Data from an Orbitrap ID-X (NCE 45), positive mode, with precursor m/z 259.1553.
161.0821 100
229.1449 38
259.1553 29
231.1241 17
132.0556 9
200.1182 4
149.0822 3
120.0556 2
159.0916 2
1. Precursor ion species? [M+H]+
2. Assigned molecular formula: C14H18N4O
3. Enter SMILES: c12cc[nH]c1nc(C)nc2N1CCC2(CCO2)CC1
